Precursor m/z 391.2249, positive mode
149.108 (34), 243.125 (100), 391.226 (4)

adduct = [M+H]+
formula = C22H26N6O
fragments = 243.125 C13H15N4O+; 149.108 C9H13N2+
groups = urea; pyridine; pyrazole
smiles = CC(C)(C)c1cc(NC(=O)N(Cc2ccncc2)C2CC2)n(-c2ccccn2)n1
instrument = Bruker timsTOF Pro 2
collision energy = 20 eV
ccs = 210.0
